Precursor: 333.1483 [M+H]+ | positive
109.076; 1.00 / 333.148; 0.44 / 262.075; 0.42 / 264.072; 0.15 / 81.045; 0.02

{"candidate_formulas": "C17H21ClN4O (+1.9 ppm), C19H21FO4 (-4.1 ppm), C11H22F2N2O7 (+4.6 ppm); 56 CHNOPSFCl formulas within 10 ppm", "formula": "C17H21ClN4O", "neutral_losses": "C4H9N (pyrrolidine) to 262.075", "smiles": "CCn1ccnc1CNc1ccc(Cl)cc1C(=O)N1CCCC1", "instrument": "Bruker timsTOF Pro 2", "collision_energy": "20 eV", "ccs": "179.7"}
